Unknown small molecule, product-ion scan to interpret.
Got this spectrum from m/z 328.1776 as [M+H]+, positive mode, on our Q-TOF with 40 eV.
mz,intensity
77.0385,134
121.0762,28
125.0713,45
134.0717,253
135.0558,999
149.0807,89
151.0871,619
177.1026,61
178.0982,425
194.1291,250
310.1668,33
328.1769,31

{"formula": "C17H21N5O2", "smiles": "COc1ccnc(N2CCN(C(=O)c3cc(C4CC4)[nH]n3)CC2)c1", "name": "1-(5-cyclopropyl-1H-pyrazole-3-carbonyl)-4-(4-methoxypyridin-2-yl)piperazine"}
